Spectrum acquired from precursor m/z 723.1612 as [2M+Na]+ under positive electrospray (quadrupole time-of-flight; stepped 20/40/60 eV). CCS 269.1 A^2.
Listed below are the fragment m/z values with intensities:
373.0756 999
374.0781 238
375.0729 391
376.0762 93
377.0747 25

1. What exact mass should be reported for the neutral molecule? 350.0856
2. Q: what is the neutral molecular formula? C17H19ClN2O2S
3. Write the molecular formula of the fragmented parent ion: C34H38Cl2N4NaO4S2+
